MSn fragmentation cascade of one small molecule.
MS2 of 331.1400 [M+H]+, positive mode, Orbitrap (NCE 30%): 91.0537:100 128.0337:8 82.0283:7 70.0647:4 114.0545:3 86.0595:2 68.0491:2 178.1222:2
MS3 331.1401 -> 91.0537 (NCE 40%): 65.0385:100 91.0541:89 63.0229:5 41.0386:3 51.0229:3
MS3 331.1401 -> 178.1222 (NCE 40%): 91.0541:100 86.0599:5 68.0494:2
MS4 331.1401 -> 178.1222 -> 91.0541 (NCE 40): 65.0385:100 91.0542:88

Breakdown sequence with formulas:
C16H19N4O4+ -(C9H12N4O4)-> C7H7+
C16H19N4O4+ -(C5H3N3O3)-> C11H16NO+ -(C4H9NO)-> C7H7+
FORMULA: C16H18N4O4
SMILES: C1CC(OCc2ccccc2)CN1C(=O)c1cn(CC(=O)O)nn1
